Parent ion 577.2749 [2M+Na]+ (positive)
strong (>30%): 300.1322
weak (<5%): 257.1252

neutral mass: 277.1426
formula: C14H19N3O3
precursor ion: C28H38N6NaO6+
instrument: Bruker timsTOF Pro 2
collision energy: 40 eV
ccs: 227.4
